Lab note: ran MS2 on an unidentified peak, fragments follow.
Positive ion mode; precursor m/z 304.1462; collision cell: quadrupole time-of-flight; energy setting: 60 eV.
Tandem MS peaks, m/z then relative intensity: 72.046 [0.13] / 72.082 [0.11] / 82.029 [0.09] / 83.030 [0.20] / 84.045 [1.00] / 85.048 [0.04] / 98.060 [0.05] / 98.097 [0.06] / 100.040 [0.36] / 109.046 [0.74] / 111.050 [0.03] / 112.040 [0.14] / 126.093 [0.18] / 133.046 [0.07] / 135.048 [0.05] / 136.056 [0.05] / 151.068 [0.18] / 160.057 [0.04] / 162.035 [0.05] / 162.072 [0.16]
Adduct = [M+H]+
Formula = C16H18FN3O2
Smiles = Cc1cc(-c2noc(CCC(=O)N3CC(C)C3)n2)ccc1F
